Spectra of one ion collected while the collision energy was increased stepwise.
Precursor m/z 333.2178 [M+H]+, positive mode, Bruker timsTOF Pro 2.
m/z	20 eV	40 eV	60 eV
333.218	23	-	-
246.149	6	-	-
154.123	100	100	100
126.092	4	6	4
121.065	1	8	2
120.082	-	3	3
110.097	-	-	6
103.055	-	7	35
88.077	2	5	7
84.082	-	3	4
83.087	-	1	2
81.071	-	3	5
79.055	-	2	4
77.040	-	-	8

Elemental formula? C19H28N2O3. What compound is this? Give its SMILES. O=C(CC1(N2CCOCC2)CCCC1)NC(CO)c1ccccc1.
